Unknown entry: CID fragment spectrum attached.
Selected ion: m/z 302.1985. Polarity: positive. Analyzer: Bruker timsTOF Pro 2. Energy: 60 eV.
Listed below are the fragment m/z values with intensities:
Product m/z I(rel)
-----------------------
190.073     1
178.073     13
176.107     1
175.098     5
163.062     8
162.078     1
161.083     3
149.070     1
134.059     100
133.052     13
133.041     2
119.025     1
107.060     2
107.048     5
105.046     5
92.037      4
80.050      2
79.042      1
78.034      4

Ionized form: [M+H]+. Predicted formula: C16H23N5O. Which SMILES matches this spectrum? Cn1nnc2cc(C(=O)NCC(C)(C)C3CCCC3)cnc21.
